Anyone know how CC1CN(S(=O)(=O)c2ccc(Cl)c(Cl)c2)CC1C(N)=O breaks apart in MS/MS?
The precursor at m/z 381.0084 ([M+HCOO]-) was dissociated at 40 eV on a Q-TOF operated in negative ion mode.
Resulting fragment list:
- tall: 223.934, 208.922
- medium: 335.003, 291.995, 223.944, 144.962
- short: 271.042
CCS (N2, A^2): 176.9
